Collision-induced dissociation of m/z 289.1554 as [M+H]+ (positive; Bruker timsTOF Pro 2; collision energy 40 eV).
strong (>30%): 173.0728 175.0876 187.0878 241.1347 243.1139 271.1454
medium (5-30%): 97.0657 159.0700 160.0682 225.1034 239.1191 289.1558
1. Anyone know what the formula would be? C16H20N2O3
2. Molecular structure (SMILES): COc1ccc2nccc(NCC3(O)CCOCC3)c2c1
3. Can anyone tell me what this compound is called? 4-{[(6-methoxyquinolin-4-yl)amino]methyl}oxan-4-ol
